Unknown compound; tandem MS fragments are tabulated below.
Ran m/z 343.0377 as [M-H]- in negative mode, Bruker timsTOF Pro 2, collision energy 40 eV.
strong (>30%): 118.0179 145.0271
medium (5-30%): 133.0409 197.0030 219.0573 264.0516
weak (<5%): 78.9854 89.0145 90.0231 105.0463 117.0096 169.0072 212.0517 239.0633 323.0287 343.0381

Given [M-H]-, one obtains M = 343.0377 + 1.0073 = 344.0450 Da.
Taking C14H11F3N2O3S from the 137 candidates at 10 ppm (+2.1 ppm error, RDBE 9).
Annotated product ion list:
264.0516 C13H7F3N2O-, loss of CH3O2S
197.0030 C7H5N2O3S-, loss of C7H5F3
145.0271 C7H4F3-, loss of C7H6N2O3S
89.0145 C5HN2-, loss of C9H9F3O3S
Spectrum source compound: CS(=O)(=O)c1ccc(NC(=O)c2ccccc2C(F)(F)F)cn1, C14H11F3N2O3S.
